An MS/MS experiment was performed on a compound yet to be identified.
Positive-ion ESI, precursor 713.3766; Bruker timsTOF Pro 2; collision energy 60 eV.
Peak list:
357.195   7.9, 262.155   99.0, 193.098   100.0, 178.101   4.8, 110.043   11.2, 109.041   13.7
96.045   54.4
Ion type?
[2M+H]+
Q: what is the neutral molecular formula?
C19H24N4O3
Assigned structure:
Cc1c(C(=O)N2CCC(Oc3ccncc3)C2)cnn1C1CCOCC1
